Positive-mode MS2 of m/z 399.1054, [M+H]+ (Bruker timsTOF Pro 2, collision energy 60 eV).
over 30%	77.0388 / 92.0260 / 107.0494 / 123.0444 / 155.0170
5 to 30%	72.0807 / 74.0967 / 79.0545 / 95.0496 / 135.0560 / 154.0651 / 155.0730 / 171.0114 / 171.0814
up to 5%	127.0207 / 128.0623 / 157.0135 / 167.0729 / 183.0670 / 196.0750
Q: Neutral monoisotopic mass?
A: 398.0970
Q: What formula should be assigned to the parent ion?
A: C17H23N2O5S2+
Q: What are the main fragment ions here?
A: 107.0494 C7H7O+; 92.0260 C6H4O+; 77.0388 C6H5+
Q: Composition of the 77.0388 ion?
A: C6H5+
Q: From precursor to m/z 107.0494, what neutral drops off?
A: C10H16N2O4S2
Q: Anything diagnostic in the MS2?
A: 77.0388 = phenyl
Q: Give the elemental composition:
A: C17H22N2O5S2
Q: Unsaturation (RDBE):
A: 8
Q: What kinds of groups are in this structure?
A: methoxy; aniline nitrogen; sulfonamide; benzene ring
Q: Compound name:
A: N,N-diethyl-4-(4-methoxybenzenesulfonamido)benzene-1-sulfonamide
Q: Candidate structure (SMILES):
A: CCN(CC)S(=O)(=O)c1ccc(NS(=O)(=O)c2ccc(OC)cc2)cc1
